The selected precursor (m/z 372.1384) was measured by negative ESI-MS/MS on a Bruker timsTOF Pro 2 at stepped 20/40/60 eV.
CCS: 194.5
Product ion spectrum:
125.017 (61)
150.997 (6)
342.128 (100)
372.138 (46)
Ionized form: [M-H]-
Formulas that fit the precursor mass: C19H23N3O3S (-0.9 ppm), C16H33Cl2NS2 (+6.8 ppm), C11H19F4N7O3 (-7.7 ppm), C14H29ClFN3OS2 (+8.6 ppm), C16H27N3O3S2 (-9.9 ppm); 88 CHNOPSFCl formulas within 10 ppm
Give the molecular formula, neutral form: C19H23N3O3S
Major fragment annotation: 342.128 C18H20N3O2S-; 150.997 C6H3N2OS-; 125.017 C5H5N2S-
Canonical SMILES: O=C(CC1CN(Cc2ccccc2)CCO1)Nc1nc2c(s1)COCC2
